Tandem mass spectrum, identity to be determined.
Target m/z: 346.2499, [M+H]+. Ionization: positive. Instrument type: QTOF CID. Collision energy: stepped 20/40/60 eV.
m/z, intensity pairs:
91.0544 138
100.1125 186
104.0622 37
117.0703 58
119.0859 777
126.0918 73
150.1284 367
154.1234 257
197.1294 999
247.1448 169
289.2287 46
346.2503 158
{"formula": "C20H31N3O2", "smiles": "CCc1ccc(CN(C)C(=O)NCCC(=O)N2CCCCCC2)cc1", "name": "1-[3-(azepan-1-yl)-3-oxopropyl]-3-[(4-ethylphenyl)methyl]-3-methylurea"}
